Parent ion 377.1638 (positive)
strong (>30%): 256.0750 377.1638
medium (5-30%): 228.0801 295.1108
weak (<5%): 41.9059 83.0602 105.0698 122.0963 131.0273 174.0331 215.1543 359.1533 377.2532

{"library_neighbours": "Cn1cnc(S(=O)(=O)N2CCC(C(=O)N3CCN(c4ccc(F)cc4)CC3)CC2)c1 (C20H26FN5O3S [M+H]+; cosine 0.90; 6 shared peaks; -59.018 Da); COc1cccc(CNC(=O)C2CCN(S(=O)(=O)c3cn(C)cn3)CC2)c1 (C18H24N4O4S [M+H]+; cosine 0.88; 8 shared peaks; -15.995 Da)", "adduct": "[M+H]+", "formula": "C18H24N4O3S", "smiles": "Cn1cnc(S(=O)(=O)N2CCC(C(=O)NCCc3ccccc3)CC2)c1", "instrument": "Orbitrap ID-X", "collision_energy": "NCE 20%"}
